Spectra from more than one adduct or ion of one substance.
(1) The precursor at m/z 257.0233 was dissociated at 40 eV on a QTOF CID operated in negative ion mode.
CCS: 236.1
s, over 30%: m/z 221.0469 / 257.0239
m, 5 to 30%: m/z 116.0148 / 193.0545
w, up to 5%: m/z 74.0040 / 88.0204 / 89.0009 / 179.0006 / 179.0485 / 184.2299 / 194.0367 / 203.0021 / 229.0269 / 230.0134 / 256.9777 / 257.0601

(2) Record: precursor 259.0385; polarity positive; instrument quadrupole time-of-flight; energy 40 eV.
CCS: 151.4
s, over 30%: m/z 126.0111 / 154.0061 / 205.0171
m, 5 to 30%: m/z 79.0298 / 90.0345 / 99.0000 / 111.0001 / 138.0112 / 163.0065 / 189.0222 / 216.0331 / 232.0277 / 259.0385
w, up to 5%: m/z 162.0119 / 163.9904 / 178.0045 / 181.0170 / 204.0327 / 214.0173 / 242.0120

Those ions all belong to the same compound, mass 258.0306 from 257.0233 as [M-H]-; 258.0312 from 259.0385 as [M+H]+.
formula: C12H7ClN4O
fragments: from the [M-H]- precursor, 221.0469 C12H5N4O-
smiles: O=c1[nH]c(-c2ccncn2)nc2ccc(Cl)cc12
